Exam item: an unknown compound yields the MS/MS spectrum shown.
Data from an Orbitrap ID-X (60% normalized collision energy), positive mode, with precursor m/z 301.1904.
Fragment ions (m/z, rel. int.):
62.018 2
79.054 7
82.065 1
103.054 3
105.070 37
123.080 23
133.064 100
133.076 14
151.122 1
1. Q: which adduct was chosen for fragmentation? [M+H]+
2. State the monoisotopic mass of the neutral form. 300.1838
3. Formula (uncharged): C18H24N2O2
4. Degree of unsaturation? 8
5. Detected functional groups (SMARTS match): amide; benzene ring; piperidine
6. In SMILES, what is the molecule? Cc1cc(C)cc(C(=O)N2CCCC(C(=O)NC3CC3)C2)c1
